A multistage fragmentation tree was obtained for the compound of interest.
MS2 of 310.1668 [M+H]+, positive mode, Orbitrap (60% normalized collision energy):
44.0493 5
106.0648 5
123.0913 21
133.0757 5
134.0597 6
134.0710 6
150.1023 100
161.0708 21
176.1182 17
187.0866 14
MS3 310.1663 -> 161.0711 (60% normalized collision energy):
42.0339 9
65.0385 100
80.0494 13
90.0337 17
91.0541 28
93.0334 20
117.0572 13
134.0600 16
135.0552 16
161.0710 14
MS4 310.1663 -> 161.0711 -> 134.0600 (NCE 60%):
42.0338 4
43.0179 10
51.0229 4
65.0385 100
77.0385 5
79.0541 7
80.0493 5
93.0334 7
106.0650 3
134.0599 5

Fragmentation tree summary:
C17H20N5O+ -(C8H11N3)-> C9H9N2O+ -(CHN)-> C8H8NO+
{"formula": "C17H19N5O", "smiles": "Cc1ncnc(N2CCN(c3nc4ccccc4o3)CC2)c1C"}
